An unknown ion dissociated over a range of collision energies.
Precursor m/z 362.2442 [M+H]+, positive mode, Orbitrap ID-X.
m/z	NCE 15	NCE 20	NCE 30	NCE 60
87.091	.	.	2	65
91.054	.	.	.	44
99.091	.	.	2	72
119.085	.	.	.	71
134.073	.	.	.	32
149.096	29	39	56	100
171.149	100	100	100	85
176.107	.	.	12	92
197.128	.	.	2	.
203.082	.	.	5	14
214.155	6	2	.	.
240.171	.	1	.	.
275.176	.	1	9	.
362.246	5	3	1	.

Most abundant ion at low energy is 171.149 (C9H19N2O+); at high energy it is 149.096 (C10H13O+).
{"formula": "C20H31N3O3", "smiles": "COc1ccc(C)cc1C(C)NC(=O)N1CCN(C2CCOCC2)CC1"}
